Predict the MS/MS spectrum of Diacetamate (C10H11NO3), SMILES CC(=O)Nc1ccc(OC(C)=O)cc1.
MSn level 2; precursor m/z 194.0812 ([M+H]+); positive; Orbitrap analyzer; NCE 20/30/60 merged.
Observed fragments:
M/Z | Abund %
--- | ---
43.018 | 16
65.039 | 19
82.065 | 4
92.050 | 8
93.034 | 5
110.060 | 49
111.044 | 14
152.071 | 100
194.081 | 12
